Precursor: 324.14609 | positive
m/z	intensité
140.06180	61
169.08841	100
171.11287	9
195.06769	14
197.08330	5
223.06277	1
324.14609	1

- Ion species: [M+H]+
- Calc. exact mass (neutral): 323.1394
- Formula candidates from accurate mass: C11H22ClF4N3O (+0.2 ppm), C14H18FN5O3 (-1.7 ppm), C13H22FNO7 (+2.4 ppm), C16H22ClN3O2 (-3.8 ppm); 18 CHNOPSFCl formulas within 5 ppm
- What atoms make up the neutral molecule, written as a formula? C14H18FN5O3
- Interpreted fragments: 197.08330 C8H10FN4O+; 195.06769 C8H8FN4O+; 171.11287 C8H15N2O2+; 169.08841 C7H10FN4+; 140.06180 C6H7FN3+
- Propose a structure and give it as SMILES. O=C(NC1CCOCC1)N1CCN(c2ncc(F)cn2)C(=O)C1
- Which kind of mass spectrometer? Orbitrap ID-X
- Which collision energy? NCE 30%
